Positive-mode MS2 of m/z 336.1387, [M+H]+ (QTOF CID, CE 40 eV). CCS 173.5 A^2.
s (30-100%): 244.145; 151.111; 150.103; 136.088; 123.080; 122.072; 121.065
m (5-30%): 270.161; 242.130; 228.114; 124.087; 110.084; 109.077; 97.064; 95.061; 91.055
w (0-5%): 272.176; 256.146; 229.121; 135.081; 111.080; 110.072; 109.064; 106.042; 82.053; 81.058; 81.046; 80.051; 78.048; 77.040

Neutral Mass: 335.1304
Diagnostic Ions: 91.055 = benzyl/tropylium; 77.040 = phenyl
Formula: C16H21N3O3S
Smiles: C(c1cccc(OC)c1)S(=O)(=O)Cc1nnc(C2CCC2)n1C
